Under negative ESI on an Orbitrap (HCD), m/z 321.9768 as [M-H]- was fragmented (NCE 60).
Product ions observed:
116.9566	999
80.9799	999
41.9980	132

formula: C14H10ClNO2S2
fragments: 116.9566 C4H2ClS-, 80.9799 C4HS-, 41.9980 CNO-
rdbe: 10
smiles: O=C(NCc1ccc(-c2ccsc2)o1)c1ccc(Cl)s1
